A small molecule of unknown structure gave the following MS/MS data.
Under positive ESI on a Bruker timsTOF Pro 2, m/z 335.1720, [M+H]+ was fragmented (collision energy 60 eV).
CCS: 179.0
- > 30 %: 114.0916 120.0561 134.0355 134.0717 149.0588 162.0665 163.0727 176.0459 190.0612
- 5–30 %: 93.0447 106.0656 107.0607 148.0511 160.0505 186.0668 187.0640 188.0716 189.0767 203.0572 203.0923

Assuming [M+H]+, subtracting the adduct gives 335.1720 - 1.0073 = 334.1647 Da for the neutral.
Mass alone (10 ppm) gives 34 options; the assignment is C16H22N4O4, error +1.9 ppm, RDBE 8.
Identify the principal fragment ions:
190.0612 C9H8N3O2+, loss of C7H15NO2
176.0459 C8H6N3O2+, loss of C8H17NO2
162.0665 C8H8N3O+, loss of C8H15NO3
148.0511 C7H6N3O+, loss of C9H17NO3
134.0717 C7H8N3+, loss of C9H15NO4
120.0561 C6H6N3+, loss of C10H17NO4
114.0916 C6H12NO+, loss of C10H11N3O3
Putative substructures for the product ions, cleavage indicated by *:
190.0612 *Cc1cc(=O)n2nc(C)c(C(*)=O)c2[nH]1
176.0459 *C(=O)c1c(C)nn2c(=O)cc(*)[nH]c12
162.0665 *Cc1cc(=O)n2nc(C)c(*)c2[nH]1
148.0511 *c1cc(=O)n2nc(C)c(*)c2[nH]1
Conclusion: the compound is CCOC(=O)c1c(C)nn2c(=O)cc(CN3CCOCC3C)[nH]c12, formula C16H22N4O4.
